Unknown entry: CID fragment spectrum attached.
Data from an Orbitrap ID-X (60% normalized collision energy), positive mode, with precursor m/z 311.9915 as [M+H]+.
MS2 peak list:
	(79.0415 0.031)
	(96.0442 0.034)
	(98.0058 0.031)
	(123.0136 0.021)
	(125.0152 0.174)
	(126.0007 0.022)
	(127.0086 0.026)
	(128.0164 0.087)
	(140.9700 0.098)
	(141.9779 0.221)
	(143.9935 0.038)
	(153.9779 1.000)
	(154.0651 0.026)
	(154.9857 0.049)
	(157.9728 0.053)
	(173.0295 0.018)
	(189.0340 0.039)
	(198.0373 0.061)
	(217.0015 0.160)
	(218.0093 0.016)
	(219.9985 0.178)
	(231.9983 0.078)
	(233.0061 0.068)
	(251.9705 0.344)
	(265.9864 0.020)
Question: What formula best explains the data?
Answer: C13H10ClNO2S2
Question: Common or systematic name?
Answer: ({2-[(4-chlorophenyl)sulfanyl]-3-pyridinyl}sulfanyl)acetic acid
Question: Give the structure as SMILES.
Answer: O=C(O)CSc1cccnc1Sc1ccc(Cl)cc1
